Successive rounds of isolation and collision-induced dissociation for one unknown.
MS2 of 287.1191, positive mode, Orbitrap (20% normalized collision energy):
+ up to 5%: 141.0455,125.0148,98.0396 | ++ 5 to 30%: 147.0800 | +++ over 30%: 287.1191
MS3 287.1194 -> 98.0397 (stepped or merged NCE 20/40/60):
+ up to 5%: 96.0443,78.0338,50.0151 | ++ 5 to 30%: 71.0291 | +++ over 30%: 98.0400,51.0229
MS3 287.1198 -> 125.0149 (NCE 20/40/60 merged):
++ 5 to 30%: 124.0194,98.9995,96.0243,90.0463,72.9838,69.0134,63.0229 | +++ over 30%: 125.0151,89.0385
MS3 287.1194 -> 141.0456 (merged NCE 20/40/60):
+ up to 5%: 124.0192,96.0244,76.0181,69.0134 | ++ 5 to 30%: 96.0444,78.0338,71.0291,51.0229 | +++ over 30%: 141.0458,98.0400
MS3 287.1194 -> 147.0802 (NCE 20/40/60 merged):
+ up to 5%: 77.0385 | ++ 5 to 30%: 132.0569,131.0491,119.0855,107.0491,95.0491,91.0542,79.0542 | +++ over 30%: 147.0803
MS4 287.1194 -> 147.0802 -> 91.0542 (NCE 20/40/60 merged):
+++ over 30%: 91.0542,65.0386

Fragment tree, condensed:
C16H16FN2O2+ -(C11H11NO2)-> C5H5FN+
C16H16FN2O2+ -(C10H10O)-> C6H6FN2O+
C16H16FN2O2+ -(C6H5FN2O)-> C10H11O+ -(C3H4O)-> C7H7+
{"adduct": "[M+H]+", "formula": "C16H15FN2O2", "smiles": "O=C(NC1CCc2ccccc2OC1)c1ccncc1F"}
